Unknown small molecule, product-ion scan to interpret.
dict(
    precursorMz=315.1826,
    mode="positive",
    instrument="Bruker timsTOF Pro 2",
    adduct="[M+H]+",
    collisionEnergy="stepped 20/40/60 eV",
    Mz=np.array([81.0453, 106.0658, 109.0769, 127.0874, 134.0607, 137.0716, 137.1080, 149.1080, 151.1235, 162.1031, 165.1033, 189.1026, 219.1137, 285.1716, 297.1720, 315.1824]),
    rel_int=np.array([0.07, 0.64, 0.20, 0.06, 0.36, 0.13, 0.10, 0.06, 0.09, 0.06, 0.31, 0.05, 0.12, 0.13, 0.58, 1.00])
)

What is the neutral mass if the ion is [M+H]+? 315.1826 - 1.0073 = 314.1753 Da.
We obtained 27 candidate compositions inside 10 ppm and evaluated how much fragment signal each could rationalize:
C14H23FN4O3 -0.3 ppm, 94%
C17H22N4O2 +3.3 ppm, 100%
C10H19FN10O +8.2 ppm, 100%
Coverage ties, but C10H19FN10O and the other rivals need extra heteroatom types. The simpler C17H22N4O2 is right (+3.3 ppm; RDBE 9).
The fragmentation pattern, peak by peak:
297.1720 C17H21N4O+, loss of water (H2O)
285.1716 C16H21N4O+, loss of formaldehyde (CH2O)
165.1033 C9H13N2O+, loss of C8H10N2O
137.0716 C7H9N2O+, loss of C10H14N2O
134.0607 C8H8NO+, loss of C9H15N3O
109.0769 C6H9N2+, loss of C11H14N2O2
106.0658 C7H8N+, loss of C10H15N3O2
Fragment-to-structure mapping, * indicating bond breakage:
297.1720 *CCC(NCc1ccc(C(N)=O)cc1)C(*)c1nccn1CC
285.1716 *CC(NCc1ccc(C(N)=O)cc1)C(*)c1nccn1CC
165.1033 *C1CCOC1c1nccn1CC
134.0607 *Cc1ccc(C(N)=O)cc1
Solution: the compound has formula C17H22N4O2 and SMILES CCn1ccnc1C1OCCC1NCc1ccc(C(N)=O)cc1.
